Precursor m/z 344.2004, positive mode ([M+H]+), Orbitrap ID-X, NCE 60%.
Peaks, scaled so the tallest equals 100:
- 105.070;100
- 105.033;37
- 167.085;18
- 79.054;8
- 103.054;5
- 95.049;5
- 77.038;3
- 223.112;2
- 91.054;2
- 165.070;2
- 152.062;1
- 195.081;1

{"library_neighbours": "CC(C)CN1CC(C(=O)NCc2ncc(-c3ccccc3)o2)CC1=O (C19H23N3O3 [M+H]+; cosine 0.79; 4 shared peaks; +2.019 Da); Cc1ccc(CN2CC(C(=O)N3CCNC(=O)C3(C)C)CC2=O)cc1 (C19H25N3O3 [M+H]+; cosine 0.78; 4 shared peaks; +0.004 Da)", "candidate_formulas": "C24H25NO (-1.4 ppm), C15H31ClFNO4 (+1.6 ppm), C19H25F4N (+2.4 ppm), C17H22FN7 (+3.1 ppm), C18H30ClNO3 (+5.0 ppm); 19 CHNOPSFCl formulas within 5 ppm", "formula": "C24H25NO", "groups": "alcohol; tertiary amine; benzene ring", "smiles": "CC(c1ccccc1)N1CCC1C(O)(c1ccccc1)c1ccccc1"}
